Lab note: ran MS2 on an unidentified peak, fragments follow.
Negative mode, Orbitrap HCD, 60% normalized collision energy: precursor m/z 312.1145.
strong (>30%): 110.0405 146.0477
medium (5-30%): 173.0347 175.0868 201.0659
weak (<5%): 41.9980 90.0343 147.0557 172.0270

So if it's [M-H]-, the molecule itself is 312.1145 + 1.0073 = 313.1218 Da.
21 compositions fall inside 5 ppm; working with C17H16FN3O2 (-2.8 ppm; RDBE 11).
Fragments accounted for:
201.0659 C11H9N2O2-, loss of C6H6FN
175.0868 C10H11N2O-, loss of C7H4FNO
173.0347 C9H5N2O2-, loss of C8H10FN
146.0477 C8H6N2O-, loss of C9H9FNO
110.0405 C6H5FN-, loss of C11H10N2O2
Structure: CCN1C(=O)Cc2cc(NC(=O)Nc3ccc(F)cc3)ccc21 (C17H16FN3O2).
